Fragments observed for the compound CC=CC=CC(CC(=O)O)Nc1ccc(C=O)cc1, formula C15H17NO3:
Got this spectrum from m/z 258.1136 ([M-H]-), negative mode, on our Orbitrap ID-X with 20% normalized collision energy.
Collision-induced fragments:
214.1234	100.0,
120.0456	51.7,
119.0504	7.9,
59.0138	6.2,
173.0972	4.0,
160.0770	3.5,
258.1125	2.0
